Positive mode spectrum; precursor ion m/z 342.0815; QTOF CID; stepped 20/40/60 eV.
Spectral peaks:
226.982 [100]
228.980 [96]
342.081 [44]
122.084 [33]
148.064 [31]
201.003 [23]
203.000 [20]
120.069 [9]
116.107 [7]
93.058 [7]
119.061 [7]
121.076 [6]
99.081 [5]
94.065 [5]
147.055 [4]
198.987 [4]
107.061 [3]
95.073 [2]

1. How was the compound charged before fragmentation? [M+H]+
2. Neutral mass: 341.0739
3. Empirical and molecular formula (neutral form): C14H20BrN3O2
4. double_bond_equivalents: 6
5. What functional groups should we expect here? urea; pyridine; aryl bromide
6. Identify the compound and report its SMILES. Cc1ncc(NC(=O)NC2(C)CCCOC2)c(C)c1Br
